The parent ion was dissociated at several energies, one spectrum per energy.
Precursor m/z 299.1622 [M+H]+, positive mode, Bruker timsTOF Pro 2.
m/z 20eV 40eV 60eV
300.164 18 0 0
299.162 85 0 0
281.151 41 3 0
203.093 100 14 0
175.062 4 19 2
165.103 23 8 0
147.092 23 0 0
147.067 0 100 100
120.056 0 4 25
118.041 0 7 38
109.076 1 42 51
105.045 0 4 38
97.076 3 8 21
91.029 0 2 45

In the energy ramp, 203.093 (C10H11N4O+) starts as the base peak and 147.067 (C7H7N4+) ends as it.
1. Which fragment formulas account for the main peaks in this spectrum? 281.151 C15H17N6+; 203.093 C10H11N4O+; 175.062 C8H7N4O+; 165.103 C9H13N2O+; 147.092 C9H11N2+; 147.067 C7H7N4+; 120.056 C6H6N3+; 118.041 C6H4N3+
2. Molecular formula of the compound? C15H18N6O
3. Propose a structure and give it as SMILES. Cc1cc(C#N)nc(NC2CCOC2c2cn(C)nc2C)n1
